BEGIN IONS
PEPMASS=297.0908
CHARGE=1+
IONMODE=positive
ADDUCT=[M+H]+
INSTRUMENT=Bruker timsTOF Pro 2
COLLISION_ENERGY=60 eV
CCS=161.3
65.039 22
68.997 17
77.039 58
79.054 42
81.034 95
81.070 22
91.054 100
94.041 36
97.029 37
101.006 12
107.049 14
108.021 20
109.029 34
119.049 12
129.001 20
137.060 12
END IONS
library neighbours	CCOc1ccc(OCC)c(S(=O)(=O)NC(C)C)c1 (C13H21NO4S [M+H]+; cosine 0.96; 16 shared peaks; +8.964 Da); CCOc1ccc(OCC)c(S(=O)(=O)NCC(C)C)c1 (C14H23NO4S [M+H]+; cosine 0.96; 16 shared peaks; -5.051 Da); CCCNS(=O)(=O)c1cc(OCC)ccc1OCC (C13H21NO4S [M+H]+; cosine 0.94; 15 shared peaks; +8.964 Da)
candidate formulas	C11H10F2N6O2 (+0.7 ppm), C13H16N2O4S (+1.5 ppm), C11H18FO6P (+3.4 ppm), C14H9FN6O (+4.5 ppm), C11H13FN6OS (-6.9 ppm); 50 CHNOPSFCl formulas within 10 ppm
formula	C13H16N2O4S
groups	benzene ring; pyrazole
smiles	CCOc1ccc(OCC)c(S(=O)(=O)n2cccn2)c1
